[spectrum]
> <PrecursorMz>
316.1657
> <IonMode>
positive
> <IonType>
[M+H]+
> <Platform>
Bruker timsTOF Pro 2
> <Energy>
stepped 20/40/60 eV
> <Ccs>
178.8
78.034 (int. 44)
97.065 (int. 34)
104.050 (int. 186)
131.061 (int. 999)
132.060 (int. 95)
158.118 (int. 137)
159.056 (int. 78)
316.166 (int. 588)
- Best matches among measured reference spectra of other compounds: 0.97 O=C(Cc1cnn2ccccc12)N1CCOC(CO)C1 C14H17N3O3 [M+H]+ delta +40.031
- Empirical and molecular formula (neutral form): C17H21N3O3
- Proposed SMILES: O=C(Cc1cnn2ccccc12)N1CCOC(C2CCCO2)C1
